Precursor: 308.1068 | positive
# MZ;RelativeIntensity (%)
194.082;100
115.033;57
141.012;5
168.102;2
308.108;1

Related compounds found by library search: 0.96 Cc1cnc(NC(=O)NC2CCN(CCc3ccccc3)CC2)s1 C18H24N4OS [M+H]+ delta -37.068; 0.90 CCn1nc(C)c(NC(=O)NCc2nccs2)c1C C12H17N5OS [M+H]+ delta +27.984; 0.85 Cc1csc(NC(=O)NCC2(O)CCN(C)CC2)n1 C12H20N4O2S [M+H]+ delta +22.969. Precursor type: [M+H]+. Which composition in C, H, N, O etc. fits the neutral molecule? C14H17N3O3S. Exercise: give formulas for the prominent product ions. 194.082 C10H12NO3+; 141.012 C5H5N2OS+; 115.033 C4H7N2S+. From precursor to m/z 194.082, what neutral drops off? C4H6N2S. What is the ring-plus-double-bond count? 8. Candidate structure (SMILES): CCc1[nH]c(C(=O)Nc2ncc(C)s2)c(C)c1C(=O)OC. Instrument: Bruker timsTOF Pro 2. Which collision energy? 20 eV. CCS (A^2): 261.9.
